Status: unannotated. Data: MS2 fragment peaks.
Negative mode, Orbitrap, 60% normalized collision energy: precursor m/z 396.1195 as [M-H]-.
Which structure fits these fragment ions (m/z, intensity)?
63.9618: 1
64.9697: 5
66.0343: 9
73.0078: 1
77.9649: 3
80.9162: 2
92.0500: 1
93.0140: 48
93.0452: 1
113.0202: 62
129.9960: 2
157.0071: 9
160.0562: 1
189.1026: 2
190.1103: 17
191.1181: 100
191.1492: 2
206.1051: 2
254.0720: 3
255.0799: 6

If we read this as [M-H]-, the neutral should be 396.1195 + 1.0073 = 397.1268 Da.
Against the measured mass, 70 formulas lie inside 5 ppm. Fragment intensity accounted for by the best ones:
C18H21F2N3O3S -1.0 ppm, 99%
C13H22ClF2N7OS +1.2 ppm, 96%
C12H22F2N7O2PS +1.6 ppm, 99%
C11H21FN7O6P -1.8 ppm, 96%
Equal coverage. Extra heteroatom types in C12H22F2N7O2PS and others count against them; C18H21F2N3O3S stands (-1.0 ppm, RDBE 9).
Major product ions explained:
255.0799 C11H15N2O3S-, loss of C7H5F2N
191.1181 C11H15N2O-, loss of C7H5F2NO2S
190.1103 C11H14N2O-, loss of C7H6F2NO2S
157.0071 C5H5N2O2S-, loss of C13H15F2NO
113.0202 C6H3F2-, loss of C12H17N3O3S
93.0140 C6H2F-, loss of C12H18FN3O3S
66.0343 C4H4N-, loss of C14H16F2N2O3S
64.9697 HO2S-, loss of C18H19F2N3O
We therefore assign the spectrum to CC(C)CN1CCn2cc(S(=O)(=O)NCc3ccc(F)cc3F)cc2C1=O, a compound of formula C18H21F2N3O3S.
